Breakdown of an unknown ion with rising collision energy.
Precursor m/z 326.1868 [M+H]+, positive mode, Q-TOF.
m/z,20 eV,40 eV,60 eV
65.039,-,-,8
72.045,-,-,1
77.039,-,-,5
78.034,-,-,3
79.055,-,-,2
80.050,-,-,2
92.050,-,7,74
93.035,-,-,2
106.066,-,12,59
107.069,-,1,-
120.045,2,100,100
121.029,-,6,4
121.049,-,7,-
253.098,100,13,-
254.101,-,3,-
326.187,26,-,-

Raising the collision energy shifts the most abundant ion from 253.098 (C15H13N2O2+) to 120.045 (C7H6NO+).
- Annotate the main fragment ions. 253.098 C15H13N2O2+, 120.045 C7H6NO+, 106.066 C7H8N+, 92.050 C6H6N+
- Determine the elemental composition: C19H23N3O2
- Assigned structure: CCN(CC)C(=O)c1ccc(NC(=O)CCc2ccncc2)cc1
- What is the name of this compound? N,N-diethyl-4-[3-(pyridin-4-yl)propanamido]benzamide
